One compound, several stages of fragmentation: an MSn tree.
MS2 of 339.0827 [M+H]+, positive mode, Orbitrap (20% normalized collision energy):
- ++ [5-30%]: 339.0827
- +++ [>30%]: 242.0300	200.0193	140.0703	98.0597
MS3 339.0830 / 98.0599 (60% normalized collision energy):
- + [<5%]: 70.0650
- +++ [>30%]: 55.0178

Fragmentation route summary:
C12H15ClF3N4O2+, minus C7H7ClF3N3O gives C5H8NO+
formula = C12H14ClF3N4O2
smiles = O=C(CC1CCCC(=O)N1)Nc1nn(CC(F)(F)F)cc1Cl
